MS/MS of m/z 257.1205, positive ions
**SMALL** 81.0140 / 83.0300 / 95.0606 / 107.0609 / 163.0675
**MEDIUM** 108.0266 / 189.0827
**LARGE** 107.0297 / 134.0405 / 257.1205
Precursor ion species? [M+H]+. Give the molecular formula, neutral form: C14H13FN4. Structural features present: tertiary amine, nitrile, benzene ring, pyrazole, aryl fluoride. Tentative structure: N#Cc1ccc(CN2CC(n3cccn3)C2)c(F)c1. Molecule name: 3-fluoro-4-{[3-(1H-pyrazol-1-yl)azetidin-1-yl]methyl}benzonitrile. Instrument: Bruker timsTOF Pro 2. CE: stepped 20/40/60 eV. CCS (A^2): 160.7.
